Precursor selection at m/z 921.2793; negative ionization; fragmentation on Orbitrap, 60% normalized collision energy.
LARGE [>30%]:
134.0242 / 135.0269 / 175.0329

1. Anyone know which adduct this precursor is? [M-H]-
2. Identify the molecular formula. C46H47ClN8O9S
3. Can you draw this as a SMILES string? Cc1sc2c(c1C)C(c1ccc(Cl)cc1)=NC(CC(=O)Nc1ccc(OCCOCCOCCOCCNc3cccc4c3C(=O)N(C3CCC(=O)NC3=O)C4=O)cc1)c1nnc(C)n1-2
